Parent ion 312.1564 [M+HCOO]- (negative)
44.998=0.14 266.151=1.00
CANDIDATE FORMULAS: C13H21N3O3 (-0.4 ppm), C7H22N7O2P (+3.5 ppm), C10H22FN3O4 (-4.6 ppm); 5 CHNOPSFCl formulas within 5 ppm
FORMULA: C13H21N3O3
PRECURSOR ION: C14H22N3O5-
SMILES: CCN(CCO)c1cc(C(C)(C)C)nc(C(=O)O)n1
INSTRUMENT: Orbitrap ID-X
COLLISION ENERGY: NCE 15%
